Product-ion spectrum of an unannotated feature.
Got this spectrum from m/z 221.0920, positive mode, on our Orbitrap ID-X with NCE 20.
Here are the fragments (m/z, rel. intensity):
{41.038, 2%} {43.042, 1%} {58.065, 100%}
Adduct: [M+H]+
Formula: C11H12N2O3
Groups: carboxylic acid; urea; benzene ring
Name: 3-[(cyclopropylcarbamoyl)amino]benzoic acid
Smiles: C1CC1NC(=O)Nc1cccc(C(=O)O)c1
